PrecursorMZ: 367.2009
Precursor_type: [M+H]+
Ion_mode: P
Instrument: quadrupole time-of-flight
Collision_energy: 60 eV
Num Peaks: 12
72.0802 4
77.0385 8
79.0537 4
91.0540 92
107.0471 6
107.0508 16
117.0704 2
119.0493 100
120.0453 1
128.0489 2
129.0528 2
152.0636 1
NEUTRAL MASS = 366.1943
FRAGMENTS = 119.0493 C8H7O+; 107.0508 C7H7O+; 91.0540 C7H7+; 79.0537 C6H7+; 77.0385 C6H5+
FORMULA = C22H26N2O3
SMILES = Cc1cccc(C(=O)NC(C)C(=O)N2Cc3ccccc3OC(C)(C)C2)c1
